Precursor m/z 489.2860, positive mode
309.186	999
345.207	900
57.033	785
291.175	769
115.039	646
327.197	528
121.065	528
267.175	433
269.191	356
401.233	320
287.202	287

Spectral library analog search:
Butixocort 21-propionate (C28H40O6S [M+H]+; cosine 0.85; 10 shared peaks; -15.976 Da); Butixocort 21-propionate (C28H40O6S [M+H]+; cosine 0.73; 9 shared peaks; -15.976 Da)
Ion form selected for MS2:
[M+H]+
Molecular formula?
C28H40O7
Which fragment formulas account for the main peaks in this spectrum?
345.207 C21H29O4+, 309.186 C21H25O2+, 57.033 C3H5O+
Structural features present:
ester, ketone, alcohol, steroid-type tetracycle
Inferred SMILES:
CCCC(=O)OC1(C(=O)COC(=O)CC)CCC2C3CCC4=CC(=O)CCC4(C)C3C(O)CC21C
Which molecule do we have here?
Hydrocortisone buteprate
Instrument:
Orbitrap ID-X
CE:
20% (normalized)
